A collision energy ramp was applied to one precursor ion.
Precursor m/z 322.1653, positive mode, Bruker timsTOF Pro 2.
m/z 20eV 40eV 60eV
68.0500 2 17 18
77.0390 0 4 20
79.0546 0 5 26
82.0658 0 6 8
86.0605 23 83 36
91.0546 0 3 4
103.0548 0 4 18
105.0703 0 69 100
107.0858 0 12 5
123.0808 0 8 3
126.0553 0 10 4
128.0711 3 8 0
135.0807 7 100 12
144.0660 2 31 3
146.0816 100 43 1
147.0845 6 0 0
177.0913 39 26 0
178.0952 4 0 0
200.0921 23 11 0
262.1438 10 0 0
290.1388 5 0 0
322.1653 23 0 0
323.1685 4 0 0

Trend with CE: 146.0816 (C6H12NO3+) dominant early, 105.0703 (C8H9+) dominant late.
Ionized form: [M+H]+
Assign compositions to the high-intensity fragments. 262.1438 C15H20NO3+; 200.0921 C9H14NO4+; 177.0913 C11H13O2+; 146.0816 C6H12NO3+; 144.0660 C6H10NO3+; 135.0807 C9H11O+; 126.0553 C6H8NO2+; 107.0858 C8H11+
What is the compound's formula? C17H23NO5
Write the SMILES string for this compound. COC(=O)C1CC(O)CN1C(=O)CCOc1cccc(C)c1C
